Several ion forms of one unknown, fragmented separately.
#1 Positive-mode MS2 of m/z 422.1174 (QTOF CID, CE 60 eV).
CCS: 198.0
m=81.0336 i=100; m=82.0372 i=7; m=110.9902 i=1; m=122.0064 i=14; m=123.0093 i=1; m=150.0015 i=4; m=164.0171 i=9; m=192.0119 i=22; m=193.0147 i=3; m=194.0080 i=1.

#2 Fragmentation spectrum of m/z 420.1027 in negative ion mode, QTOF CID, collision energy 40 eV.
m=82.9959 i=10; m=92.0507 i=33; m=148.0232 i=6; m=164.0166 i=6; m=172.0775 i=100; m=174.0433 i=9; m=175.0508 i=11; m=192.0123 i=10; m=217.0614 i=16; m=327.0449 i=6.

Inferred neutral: 421.1101 from 422.1174 as [M+H]+; 421.1100 from 420.1027 as [M-H]-
FORMULA: C22H19N3O4S
FRAGMENTS: from the [M-H]- precursor, 217.0614 C11H9N2O3-, 192.0123 C9H6NO2S-, 175.0508 C9H7N2O2-, 92.0507 C6H6N-, 82.9959 C4H3S-
SMILES: Cc1oc(-c2cccs2)nc1C(=O)N(CC(=O)Nc1ccccc1)Cc1ccco1
